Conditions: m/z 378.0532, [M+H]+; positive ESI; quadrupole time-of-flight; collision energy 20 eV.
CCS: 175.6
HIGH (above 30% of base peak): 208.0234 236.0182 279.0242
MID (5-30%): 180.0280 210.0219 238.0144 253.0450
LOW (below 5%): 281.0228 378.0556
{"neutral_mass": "377.0457", "precursor_ion": "C14H12F4N3O3S+", "fragments": "279.0242 C12H8FN2O3S+; 236.0182 C11H7FNO2S+", "formula": "C14H11F4N3O3S", "rdbe": "9", "smiles": "O=C(Cn1c(-c2ccccc2F)csc1=O)NC(=O)NCC(F)(F)F"}
